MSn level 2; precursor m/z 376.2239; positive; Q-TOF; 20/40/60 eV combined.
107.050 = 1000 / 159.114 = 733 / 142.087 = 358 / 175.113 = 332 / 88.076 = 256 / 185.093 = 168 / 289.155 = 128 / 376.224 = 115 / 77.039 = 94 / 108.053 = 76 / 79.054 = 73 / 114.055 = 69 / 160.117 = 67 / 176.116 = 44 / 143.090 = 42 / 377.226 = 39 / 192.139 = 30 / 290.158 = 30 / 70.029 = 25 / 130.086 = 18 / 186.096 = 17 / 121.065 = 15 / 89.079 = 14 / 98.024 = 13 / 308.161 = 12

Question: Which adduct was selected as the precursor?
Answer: [M+H]+
Question: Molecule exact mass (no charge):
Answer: 375.2158
Question: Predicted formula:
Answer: C20H29N3O4
Question: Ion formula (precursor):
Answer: C20H30N3O4+
Question: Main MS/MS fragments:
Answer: 289.155 C16H21N2O3+, 185.093 C8H13N2O3+, 175.113 C12H15O+, 159.114 C7H15N2O2+, 142.087 C7H12NO2+, 107.050 C7H7O+, 88.076 C4H10NO+, 77.039 C6H5+
Question: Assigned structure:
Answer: O=C(NCCC(=O)N1CCOCC1)NCc1ccccc1OC1CCCC1
